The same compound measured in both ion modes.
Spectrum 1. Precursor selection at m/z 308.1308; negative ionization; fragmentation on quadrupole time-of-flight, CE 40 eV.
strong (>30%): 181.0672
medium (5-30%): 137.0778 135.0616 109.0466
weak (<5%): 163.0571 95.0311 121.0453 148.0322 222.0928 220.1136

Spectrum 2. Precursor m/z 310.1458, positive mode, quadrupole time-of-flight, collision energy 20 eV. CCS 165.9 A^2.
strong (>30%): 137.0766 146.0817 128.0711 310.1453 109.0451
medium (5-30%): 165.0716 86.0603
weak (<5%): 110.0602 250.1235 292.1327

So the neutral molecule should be 309.1381 from 308.1308 as [M-H]-, 309.1385 from 310.1458 as [M+H]+.
Question: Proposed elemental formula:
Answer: C16H20FNO4
Question: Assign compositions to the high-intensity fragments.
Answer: from the [M+H]+ precursor, 165.0716 C10H10FO+, 146.0817 C6H12NO3+, 137.0766 C9H10F+, 128.0711 C6H10NO2+, 109.0451 C7H6F+
Question: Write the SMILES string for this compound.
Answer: CC(Cc1cccc(F)c1)C(=O)N1CCOC(CC(=O)O)C1
